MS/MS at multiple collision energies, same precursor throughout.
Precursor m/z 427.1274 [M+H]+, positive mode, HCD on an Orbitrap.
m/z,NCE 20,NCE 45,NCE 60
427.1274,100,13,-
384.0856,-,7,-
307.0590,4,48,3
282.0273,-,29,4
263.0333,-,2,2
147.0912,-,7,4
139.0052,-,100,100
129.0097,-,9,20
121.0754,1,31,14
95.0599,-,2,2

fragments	307.0590 C13H12ClN4O3+; 121.0754 C7H9N2+
formula	C20H19ClN6O3
smiles	Cn1c(=O)c(C(=O)N2CCN(c3ccccn3)CC2)nn(-c2ccc(Cl)cc2)c1=O
